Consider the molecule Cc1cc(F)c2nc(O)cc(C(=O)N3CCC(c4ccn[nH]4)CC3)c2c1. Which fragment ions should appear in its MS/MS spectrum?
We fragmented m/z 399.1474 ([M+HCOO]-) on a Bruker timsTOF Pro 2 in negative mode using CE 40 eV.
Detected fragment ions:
LARGE, > 30 %: 353.1433 [C19H18FN4O2-], 176.0515 [C10H7FNO-]
MEDIUM, 5–30 %: 325.1464 [C18H18FN4O-], 121.0770 [C7H9N2-], 178.0678 [C10H9FNO-]
SMALL, ≤ 5 %: 335.1337 [C19H16FN4O-], 231.0571 [C12H8FN2O2-], 148.0877 [C8H10N3-]
